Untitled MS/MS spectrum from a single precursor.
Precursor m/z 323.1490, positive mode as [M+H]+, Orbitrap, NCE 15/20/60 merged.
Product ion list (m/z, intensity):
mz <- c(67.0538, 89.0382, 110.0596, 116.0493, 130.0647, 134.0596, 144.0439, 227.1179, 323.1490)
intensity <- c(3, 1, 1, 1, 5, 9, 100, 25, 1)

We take [M+H]+, so the intact neutral weighs 323.1490 - 1.0073 = 322.1417 Da.
5 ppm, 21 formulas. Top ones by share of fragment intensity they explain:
C11H15FN10O +0.9 ppm, 100%
C10H22N6O4S -1.9 ppm, 89%
C18H18N4O2 -3.9 ppm, 100%
C9H20FN8O2P -4.2 ppm, 27%
Tie-break: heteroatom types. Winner C18H18N4O2 (-3.9 ppm, RDBE 12); runner-up C11H15FN10O needs more element kinds.
Assigned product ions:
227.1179 C14H15N2O+, loss of C4H4N2O
144.0439 C9H6NO+, loss of C9H13N3O
134.0596 C8H8NO+, loss of C10H11N3O
Product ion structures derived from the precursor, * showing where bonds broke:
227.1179 *C1CCN(C(=O)c2ccc3[nH]ccc3c2)CC1
144.0439 *C(=O)c1ccc2[nH]ccc2c1
The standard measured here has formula C18H18N4O2 and structure O=C(c1ccc2[nH]ccc2c1)N1CCC(Oc2cccnn2)CC1.
